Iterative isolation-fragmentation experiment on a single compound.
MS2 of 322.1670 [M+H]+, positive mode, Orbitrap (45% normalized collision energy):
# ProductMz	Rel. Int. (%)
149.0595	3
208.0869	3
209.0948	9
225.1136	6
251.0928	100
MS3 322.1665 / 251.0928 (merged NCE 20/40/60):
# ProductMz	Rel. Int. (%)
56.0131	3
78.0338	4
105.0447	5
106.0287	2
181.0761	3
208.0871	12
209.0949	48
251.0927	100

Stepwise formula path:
C18H20N5O+, minus C4H9N gives C14H11N4O+
Formula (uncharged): C18H19N5O. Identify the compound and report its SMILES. C1CCC1NC(=O)NCc1ccc(-n2cnc3ccccc32)nc1.
